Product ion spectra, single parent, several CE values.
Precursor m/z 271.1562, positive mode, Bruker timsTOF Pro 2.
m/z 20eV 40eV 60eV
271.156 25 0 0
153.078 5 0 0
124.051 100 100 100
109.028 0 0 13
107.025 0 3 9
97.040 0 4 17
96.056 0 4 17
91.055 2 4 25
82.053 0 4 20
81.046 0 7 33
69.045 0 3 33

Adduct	[M+H]+
Fragments	124.051 C5H6N3O+, 109.028 C4H3N3O+, 97.040 C4H5N2O+, 96.056 C4H6N3+, 91.055 C7H7+, 82.053 C4H6N2+, 81.046 C4H5N2+, 69.045 C3H5N2+
Formula	C15H18N4O
Smiles	N(C(=O)N1CC(C)C1c1ccccc1)c1cnn(C)c1
